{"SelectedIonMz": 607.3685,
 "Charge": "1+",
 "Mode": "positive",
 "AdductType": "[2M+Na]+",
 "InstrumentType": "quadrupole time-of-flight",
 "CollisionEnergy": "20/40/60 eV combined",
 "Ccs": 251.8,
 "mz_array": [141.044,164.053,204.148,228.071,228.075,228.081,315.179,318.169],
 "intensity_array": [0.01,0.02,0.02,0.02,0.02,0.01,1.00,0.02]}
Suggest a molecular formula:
C15H24N4O2
Which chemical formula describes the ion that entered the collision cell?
C30H48N8NaO4+
Propose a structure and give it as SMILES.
CCN(C(=O)N(C)CC(=O)Nc1cccc(C)n1)C(C)C
